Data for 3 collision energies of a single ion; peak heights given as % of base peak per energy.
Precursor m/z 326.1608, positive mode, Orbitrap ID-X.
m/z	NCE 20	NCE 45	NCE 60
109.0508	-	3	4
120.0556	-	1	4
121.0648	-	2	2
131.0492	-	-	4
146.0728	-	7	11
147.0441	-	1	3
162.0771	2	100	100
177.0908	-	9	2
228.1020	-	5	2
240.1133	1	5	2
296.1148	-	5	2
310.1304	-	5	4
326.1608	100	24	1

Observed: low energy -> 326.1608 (C17H20N5O2+) base peak; high energy -> 162.0771 (C7H8N5+) base peak.
1. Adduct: [M+H]+
2. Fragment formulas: 162.0771 C7H8N5+, 146.0728 C10H10O+
3. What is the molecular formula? C17H19N5O2
4. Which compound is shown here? 6,7-dimethoxy-2-{5-methyl-[1,2,4]triazolo[1,5-a]pyrimidin-7-yl}-1,2,3,4-tetrahydroisoquinoline
5. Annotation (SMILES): COc1cc2c(cc1OC)CN(c1cc(C)nc3ncnn13)CC2
